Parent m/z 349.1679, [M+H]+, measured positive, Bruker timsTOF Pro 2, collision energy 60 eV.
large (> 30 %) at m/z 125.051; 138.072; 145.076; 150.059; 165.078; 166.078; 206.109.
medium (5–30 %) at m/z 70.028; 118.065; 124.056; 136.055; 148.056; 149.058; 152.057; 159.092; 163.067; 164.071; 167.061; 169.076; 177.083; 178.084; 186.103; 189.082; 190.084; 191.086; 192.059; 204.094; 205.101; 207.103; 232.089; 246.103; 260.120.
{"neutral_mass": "348.1598", "precursor_ion": "C17H22FN4O3+", "fragments": "206.109 C11H13FN3+; 150.059 C8H7FN2+; 138.072 C8H9FN+", "formula": "C17H21FN4O3", "rdbe": "9", "groups": "amide, carbamate, benzene ring, pyrazole, aryl fluoride", "smiles": "CCOC(=O)NCCC(=O)Nc1ccc(-n2nc(C)cc2C)c(F)c1"}
